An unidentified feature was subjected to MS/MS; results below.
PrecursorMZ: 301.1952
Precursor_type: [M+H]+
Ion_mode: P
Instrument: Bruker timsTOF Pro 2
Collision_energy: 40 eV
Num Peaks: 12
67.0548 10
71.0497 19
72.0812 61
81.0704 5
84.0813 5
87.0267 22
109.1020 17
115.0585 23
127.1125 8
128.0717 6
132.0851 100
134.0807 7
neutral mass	300.1871
precursor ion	C15H29N2O2S+
fragments	132.0851 C6H14NS+, 115.0585 C6H11S+, 72.0812 C4H10N+
formula	C15H28N2O2S
rdbe	3
groups	urea; thioether
smiles	CC1(C)CN(C(=O)NC(C)CCC2CCCO2)CCS1
